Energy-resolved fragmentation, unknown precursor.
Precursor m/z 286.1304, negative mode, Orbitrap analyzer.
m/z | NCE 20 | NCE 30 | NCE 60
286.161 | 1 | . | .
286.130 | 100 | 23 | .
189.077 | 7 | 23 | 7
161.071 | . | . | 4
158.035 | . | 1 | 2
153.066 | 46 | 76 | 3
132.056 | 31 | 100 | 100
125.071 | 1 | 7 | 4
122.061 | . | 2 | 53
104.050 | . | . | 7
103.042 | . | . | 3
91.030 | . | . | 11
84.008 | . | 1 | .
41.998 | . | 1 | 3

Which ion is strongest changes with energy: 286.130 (C14H16N5O2-) at the low end, 132.056 (C7H6N3-) at the high end.
ADDUCT: [M-H]-
FRAGMENTS: 189.077 C9H9N4O-, 153.066 C7H9N2O2-, 132.056 C7H6N3-, 122.061 C7H8NO-
FORMULA: C14H17N5O2
SMILES: O=C(CNC(=O)C1CCCN1)Nc1ccc2cn[nH]c2c1
